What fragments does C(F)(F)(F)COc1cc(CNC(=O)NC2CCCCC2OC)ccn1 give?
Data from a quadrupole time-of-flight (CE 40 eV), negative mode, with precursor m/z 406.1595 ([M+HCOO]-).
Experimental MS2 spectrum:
#m/z (Th)	INTENSITY
93.022	156
117.046	277
118.031	132
121.040	394
145.041	945
165.048	698
176.033	581
185.053	927
214.101	112
229.049	39
231.039	1000
360.155	169
Ion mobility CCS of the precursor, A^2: 199.0
